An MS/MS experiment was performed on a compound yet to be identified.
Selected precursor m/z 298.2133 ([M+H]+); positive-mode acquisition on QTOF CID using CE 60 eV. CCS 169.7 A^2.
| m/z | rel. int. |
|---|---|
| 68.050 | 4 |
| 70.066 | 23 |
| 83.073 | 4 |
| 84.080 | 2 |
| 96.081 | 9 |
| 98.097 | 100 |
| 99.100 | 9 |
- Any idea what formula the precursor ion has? C15H28N3O3+
- m/z 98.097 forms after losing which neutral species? C9H16N2O3
- Key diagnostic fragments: 84.080 = tetrahydropyridinium (piperidine type)
- Formula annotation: C15H27N3O3
- Groups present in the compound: amide; alcohol; tertiary amine; piperidine
- Please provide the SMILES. C(C(=O)N1CCCC(O)(CC(=O)NC)C1)N(CC)C1CC1
